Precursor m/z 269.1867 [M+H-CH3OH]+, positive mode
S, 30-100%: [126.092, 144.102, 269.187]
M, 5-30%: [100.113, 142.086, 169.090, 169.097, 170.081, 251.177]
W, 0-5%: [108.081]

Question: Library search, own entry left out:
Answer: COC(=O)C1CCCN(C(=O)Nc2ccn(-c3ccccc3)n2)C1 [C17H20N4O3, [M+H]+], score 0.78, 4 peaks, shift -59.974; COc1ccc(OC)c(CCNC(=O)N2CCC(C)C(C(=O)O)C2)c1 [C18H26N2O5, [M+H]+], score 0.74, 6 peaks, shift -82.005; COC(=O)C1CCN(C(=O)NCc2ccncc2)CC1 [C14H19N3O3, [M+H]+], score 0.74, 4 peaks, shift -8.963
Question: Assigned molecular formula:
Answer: C15H28N2O4
Question: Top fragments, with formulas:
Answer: 170.081 C8H12NO3+, 169.097 C8H13N2O2+, 144.102 C7H14NO2+, 142.086 C7H12NO2+, 126.092 C7H12NO+
Question: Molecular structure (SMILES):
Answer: CCC(CC)(CNC(=O)N1CCC(C)C(C(=O)O)C1)OC
Question: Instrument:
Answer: Bruker timsTOF Pro 2
Question: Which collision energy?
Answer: 20 eV
Question: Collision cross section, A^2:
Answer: 160.2
